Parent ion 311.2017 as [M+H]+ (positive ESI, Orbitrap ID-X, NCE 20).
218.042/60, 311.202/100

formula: C21H26O2
precursor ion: C21H27O2+
